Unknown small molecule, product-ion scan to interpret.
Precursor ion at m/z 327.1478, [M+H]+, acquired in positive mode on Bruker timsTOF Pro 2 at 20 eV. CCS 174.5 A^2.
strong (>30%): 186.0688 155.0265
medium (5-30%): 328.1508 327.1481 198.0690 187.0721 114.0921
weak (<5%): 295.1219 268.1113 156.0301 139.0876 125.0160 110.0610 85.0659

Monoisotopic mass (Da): 326.1397. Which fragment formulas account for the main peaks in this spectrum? 186.0688 C9H13ClNO+; 155.0265 C8H8ClO+; 114.0921 C6H12NO+. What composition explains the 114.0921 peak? C6H12NO+. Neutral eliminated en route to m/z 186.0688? C7H11NO2. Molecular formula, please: C16H23ClN2O3. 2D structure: COc1ccc(Cl)cc1CN(C)C(=O)C1(OC)CCNCC1. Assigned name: N-[(5-chloro-2-methoxyphenyl)methyl]-4-methoxy-N-methylpiperidine-4-carboxamide.
